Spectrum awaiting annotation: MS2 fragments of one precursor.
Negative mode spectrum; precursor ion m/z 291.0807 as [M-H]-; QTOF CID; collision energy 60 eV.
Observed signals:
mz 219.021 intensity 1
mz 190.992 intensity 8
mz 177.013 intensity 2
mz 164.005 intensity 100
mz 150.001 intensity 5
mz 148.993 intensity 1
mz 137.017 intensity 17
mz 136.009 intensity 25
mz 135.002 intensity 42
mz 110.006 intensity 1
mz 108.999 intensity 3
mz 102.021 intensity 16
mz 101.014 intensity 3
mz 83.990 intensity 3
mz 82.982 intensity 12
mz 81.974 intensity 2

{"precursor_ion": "C14H15N2O3S-", "formula": "C14H16N2O3S", "rdbe": "8", "groups": "amide, alcohol, benzene ring, thiazole", "smiles": "O=C(Nc1ccc2[nH]c(=O)sc2c1)C1CCC(O)CC1"}
